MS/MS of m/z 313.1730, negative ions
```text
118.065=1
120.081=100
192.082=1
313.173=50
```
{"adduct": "[M-H]-", "formula": "C19H23FN2O", "precursor_ion": "C19H22FN2O-", "fragments": "120.081 C8H10N-", "smiles": "CCC(Cc1ccc(F)cc1)NC(=O)C1(C#N)CC12CCCC2", "name": "1-cyano-N-[1-(4-fluorophenyl)butan-2-yl]spiro[2.4]heptane-1-carboxamide", "instrument": "Bruker timsTOF Pro 2", "collision_energy": "20 eV", "ccs": "177.9"}
